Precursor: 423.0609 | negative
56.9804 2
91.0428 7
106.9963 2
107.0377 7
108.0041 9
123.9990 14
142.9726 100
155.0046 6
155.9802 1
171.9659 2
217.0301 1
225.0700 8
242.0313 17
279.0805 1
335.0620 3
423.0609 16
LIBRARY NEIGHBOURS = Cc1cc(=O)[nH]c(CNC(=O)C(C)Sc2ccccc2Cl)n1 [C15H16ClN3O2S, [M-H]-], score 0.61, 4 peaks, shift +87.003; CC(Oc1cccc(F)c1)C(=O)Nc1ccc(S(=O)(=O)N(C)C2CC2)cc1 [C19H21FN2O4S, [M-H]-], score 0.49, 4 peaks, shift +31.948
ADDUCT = [M-H]-
NEUTRAL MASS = 424.0682
CANDIDATE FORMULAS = C19H21ClN2O3S2 (-0.1 ppm), C19H13ClN6O4 (-1.2 ppm), C10H14F6N8S2 (-1.2 ppm); 151 CHNOPSFCl formulas within 5 ppm
FORMULA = C19H21ClN2O3S2
SMILES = CC(Sc1ccc(Cl)cc1)C(=O)Nc1ccc(S(=O)(=O)N2CCCC2)cc1
INSTRUMENT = Orbitrap ID-X, MSn scans merged into one pseudo-MS2
COLLISION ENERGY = NCE 20/40/45/60 merged
